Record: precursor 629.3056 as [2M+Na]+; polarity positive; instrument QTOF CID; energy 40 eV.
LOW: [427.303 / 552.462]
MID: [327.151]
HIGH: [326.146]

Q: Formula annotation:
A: C16H21N3O3
Q: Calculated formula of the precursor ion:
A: C32H42N6NaO6+
